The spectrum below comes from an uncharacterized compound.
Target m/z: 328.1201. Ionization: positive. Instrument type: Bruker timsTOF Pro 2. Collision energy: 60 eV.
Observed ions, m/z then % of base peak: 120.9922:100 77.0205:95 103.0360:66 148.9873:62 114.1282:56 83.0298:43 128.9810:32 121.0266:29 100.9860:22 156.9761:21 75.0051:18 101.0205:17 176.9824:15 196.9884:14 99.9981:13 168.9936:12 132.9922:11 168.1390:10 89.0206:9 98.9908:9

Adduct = [M+H]+
Formula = C13H20F3NO3S
Smiles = CC1CCCN(C(=O)C2CS(=O)(=O)CC2C(F)(F)F)CC1
